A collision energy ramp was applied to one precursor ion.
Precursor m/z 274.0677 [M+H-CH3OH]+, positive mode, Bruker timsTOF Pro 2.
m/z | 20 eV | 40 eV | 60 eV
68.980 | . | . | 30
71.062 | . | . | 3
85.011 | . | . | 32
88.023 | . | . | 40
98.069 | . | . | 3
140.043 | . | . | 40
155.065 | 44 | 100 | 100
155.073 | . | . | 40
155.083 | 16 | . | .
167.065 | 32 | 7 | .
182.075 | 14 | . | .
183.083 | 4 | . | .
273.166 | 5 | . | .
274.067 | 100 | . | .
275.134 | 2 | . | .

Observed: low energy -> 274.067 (C10H16N3O2S2+) base peak; high energy -> 155.065 (C7H11N2S+) base peak.
Suggest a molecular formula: C11H19N3O3S2
SMILES: COCCS(=O)(=O)N1CCc2nc(N(C)C)sc2C1
